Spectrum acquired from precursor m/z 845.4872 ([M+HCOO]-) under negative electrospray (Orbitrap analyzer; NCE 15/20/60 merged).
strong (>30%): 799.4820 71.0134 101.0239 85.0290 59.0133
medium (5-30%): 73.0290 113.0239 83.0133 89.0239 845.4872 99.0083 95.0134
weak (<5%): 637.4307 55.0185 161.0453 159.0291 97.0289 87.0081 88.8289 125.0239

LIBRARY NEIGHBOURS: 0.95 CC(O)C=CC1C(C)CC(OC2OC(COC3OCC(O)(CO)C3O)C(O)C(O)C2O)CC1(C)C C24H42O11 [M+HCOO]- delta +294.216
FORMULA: C42H72O14
FRAGMENTS: 799.4820 C42H71O14-, 101.0239 C4H5O3-, 71.0134 C3H3O2-
RDBE: 7
SMILES: CC(CCC(O)C(C)(C)O)C1CCC2(C)C3CC=C4C(CCC(OC5OC(COC6OC(CO)C(O)C(O)C6O)C(O)C(O)C5O)C4(C)C)C3(C)C(O)CC12C
NAME: Mogroside II-A2
